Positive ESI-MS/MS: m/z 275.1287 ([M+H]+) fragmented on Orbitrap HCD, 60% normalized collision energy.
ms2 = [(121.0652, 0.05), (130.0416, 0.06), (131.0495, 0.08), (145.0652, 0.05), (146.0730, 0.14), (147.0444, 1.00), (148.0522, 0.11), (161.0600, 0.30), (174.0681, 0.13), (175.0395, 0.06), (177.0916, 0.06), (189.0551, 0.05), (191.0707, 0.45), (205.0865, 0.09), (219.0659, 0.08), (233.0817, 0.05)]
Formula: C16H18O4
Smiles: C=CC(C)(C)c1cc2cc(OC)c(OC)cc2oc1=O
Name: Rutacultin
